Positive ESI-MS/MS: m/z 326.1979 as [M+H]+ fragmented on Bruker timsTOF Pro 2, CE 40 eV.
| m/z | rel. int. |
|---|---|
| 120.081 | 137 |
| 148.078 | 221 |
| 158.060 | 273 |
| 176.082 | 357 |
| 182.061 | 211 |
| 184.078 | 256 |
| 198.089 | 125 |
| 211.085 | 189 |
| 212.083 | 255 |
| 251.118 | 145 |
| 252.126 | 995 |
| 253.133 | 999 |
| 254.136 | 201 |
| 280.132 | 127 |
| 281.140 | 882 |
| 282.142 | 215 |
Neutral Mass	325.1903
Candidate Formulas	C18H23N5O (+1.1 ppm), C15H24FN5O2 (-2.4 ppm), C10H27N7O3S (+3.1 ppm), C16H28N3O2P (-4.0 ppm), C14H29ClFN3O2 (-8.0 ppm); 22 CHNOPSFCl formulas within 10 ppm
Formula	C18H23N5O
Precursor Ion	C18H24N5O+
Neutral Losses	C2H7N (dimethylamine or ethylamine) to 281.140
Groups	amide; tertiary amine; benzene ring; pyrrolidine
Smiles	CN(C)Cc1cccc(NC(=O)c2ccc(N3CCCC3)nn2)c1
